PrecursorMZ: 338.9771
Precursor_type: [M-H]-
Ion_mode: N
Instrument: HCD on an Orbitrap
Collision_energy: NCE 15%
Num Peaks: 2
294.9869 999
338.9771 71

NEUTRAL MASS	339.9840
FORMULA	C14H10Cl2N2O2S
FRAGMENTS	294.9869 C13H9Cl2N2S-
NEUTRAL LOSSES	CO2 (carbon dioxide) to 294.9869
RDBE	10
SMILES	Cc1nn(Cc2ccc(Cl)cc2Cl)c2sc(C(=O)O)cc12
